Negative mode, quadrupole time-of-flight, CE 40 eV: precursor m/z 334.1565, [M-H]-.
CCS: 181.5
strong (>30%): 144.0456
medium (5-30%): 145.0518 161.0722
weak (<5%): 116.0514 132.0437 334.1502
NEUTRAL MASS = 335.1634
PRECURSOR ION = C20H20N3O2-
FRAGMENTS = 161.0722 C9H9N2O-; 144.0456 C9H6NO-
FORMULA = C20H21N3O2
RDBE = 12
GROUPS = lactam; urea; benzene ring
SMILES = C1C(=O)Nc2ccc(CNC(=O)NCC3CC3c3ccccc3)cc21
